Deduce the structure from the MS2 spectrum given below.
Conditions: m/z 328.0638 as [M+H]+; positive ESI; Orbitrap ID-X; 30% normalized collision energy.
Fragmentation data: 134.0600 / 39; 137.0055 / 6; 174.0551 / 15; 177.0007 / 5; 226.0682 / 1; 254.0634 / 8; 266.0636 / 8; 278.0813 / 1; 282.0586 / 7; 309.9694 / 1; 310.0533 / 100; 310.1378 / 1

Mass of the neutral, [M+H]+ basis: 328.0638 - 1.0073 = 327.0565 Da
We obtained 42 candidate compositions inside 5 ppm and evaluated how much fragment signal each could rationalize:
C17H13NO4S 0.0 ppm, 99%
C8H15FN5O4PS -0.4 ppm, 99%
C9H15ClFN5O3S -0.9 ppm, 97%
Equal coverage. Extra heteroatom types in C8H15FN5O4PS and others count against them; C17H13NO4S stands (0.0 ppm, RDBE 12).
Assign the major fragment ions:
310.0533 C17H12NO3S+, loss of water (H2O)
282.0586 C16H12NO2S+, loss of formic acid (or H2O + CO) (CH2O2)
266.0636 C16H12NOS+, loss of CH2O3
254.0634 C15H12NOS+, loss of C2H2O3
177.0007 C9H5O2S+, loss of C8H9NO2
174.0551 C10H8NO2+, loss of C7H6O2S
137.0055 C7H5OS+, loss of C10H9NO3
134.0600 C8H8NO+, loss of C9H6O3S
Here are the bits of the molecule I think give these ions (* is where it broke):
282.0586 *c1ccccc1Sc1c(O)c2ccccc2n(C)c1=O
266.0636 *c1ccccc1Sc1c(*)c2ccccc2n(C)c1=O
174.0551 *c1c(O)c2ccccc2n(C)c1=O
137.0055 *Sc1ccccc1C(*)=O
The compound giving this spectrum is 2-[(1,2-Dihydro-4-hydroxy-1-methyl-2-oxo-3-quinolinyl)thio]benzoic acid, C17H13NO4S, SMILES Cn1c(=O)c(Sc2ccccc2C(=O)O)c(O)c2ccccc21.
